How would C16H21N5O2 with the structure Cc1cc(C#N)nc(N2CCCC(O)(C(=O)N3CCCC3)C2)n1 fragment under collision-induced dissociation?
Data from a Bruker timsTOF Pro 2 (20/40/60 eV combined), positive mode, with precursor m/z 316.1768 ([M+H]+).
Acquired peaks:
72.0815 8
98.0607 31
120.0562 3
147.0672 35
159.0675 5
161.0829 8
189.0775 4
199.0987 12
217.1093 49
227.0937 16
298.1675 6
316.1776 100
